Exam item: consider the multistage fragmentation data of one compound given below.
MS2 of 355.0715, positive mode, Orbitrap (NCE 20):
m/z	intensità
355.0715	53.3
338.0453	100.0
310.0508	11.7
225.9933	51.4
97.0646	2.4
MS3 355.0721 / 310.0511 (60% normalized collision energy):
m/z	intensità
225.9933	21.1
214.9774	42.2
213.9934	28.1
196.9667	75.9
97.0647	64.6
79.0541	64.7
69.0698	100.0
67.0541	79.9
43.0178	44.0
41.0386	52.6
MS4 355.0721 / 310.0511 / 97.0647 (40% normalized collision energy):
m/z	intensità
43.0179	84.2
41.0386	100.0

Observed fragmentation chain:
C15H17Cl2N4O2+, minus CH3NO gives C14H14Cl2N3O+, minus C8H5Cl2N3 gives C6H9O+
ADDUCT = [M+H]+
FORMULA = C15H16Cl2N4O2
SMILES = NC(=O)C1(CNc2cnc3cc(Cl)c(Cl)cc3n2)CCOCC1
